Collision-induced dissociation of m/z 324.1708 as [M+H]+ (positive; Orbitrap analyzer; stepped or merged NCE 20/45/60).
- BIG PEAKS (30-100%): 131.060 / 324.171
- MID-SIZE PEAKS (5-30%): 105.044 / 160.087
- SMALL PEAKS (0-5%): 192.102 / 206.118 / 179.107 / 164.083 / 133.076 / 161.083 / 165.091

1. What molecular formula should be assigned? C19H21N3O2
2. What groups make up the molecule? methoxy, tertiary amine, benzene ring, pyridine, imidazole
3. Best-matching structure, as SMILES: COc1cc2c(cc1OC)CN(Cc1cn3ccccc3n1)CC2
